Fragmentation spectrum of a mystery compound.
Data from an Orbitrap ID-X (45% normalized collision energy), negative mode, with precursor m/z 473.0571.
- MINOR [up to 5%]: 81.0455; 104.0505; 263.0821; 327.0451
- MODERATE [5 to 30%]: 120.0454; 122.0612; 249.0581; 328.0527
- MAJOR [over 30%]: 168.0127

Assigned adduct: [M-H]-. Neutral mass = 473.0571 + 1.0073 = 474.0644 Da.
246 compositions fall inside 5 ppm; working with C18H17F3N4O4S2 (+0.1 ppm; RDBE 11).
Taking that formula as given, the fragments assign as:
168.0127 C7H6NO2S-, loss of C11H10F3N3O2S
104.0505 C7H6N-, loss of C11H10F3N3O4S2
81.0455 C4H5N2-, loss of C14H11F3N2O4S2
Identified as Cc1ccc(NS(=O)(=O)c2ccn(C)n2)cc1S(=O)(=O)Nc1cccc(C(F)(F)F)c1 (molecular formula C18H17F3N4O4S2).
